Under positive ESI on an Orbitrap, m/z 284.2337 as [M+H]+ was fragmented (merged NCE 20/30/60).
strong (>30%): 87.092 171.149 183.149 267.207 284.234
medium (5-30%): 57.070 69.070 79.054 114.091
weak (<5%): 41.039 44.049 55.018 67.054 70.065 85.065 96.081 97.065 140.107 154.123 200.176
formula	C15H29N3O2
smiles	CC(C)CC(=O)N1CCN(C(=O)CCCCCN)CC1
